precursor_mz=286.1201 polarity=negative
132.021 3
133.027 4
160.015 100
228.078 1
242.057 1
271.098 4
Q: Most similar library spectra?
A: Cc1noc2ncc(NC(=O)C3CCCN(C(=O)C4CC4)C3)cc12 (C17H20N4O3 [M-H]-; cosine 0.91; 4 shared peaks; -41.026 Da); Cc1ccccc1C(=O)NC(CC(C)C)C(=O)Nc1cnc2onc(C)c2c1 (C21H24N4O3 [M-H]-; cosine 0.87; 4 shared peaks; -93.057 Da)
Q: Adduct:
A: [M-H]-
Q: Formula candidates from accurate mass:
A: C15H17N3O3 (+1.3 ppm), C9H19F2N3O5 (-6.6 ppm), C15H17F4N (-8.1 ppm); 29 CHNOPSFCl formulas within 10 ppm
Q: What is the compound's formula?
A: C15H17N3O3
Q: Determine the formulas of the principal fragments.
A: 271.098 C14H13N3O3-, 160.015 C7H2N3O2-, 132.021 C6H2N3O-
Q: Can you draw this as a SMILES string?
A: Cc1noc2ncc(NC(=O)CC3CC4CCC3O4)cc12
Q: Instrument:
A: Bruker timsTOF Pro 2
Q: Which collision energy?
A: 40 eV
Q: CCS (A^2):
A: 171.5
